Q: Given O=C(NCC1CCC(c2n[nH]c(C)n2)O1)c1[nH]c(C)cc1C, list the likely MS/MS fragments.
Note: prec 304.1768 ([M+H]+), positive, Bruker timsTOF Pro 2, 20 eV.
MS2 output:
ABUNDANT | 183.125
LESS ABUNDANT | 304.177	209.104	122.061
LOW ABUNDANCE | 166.098	165.114
CCS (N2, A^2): 174.3
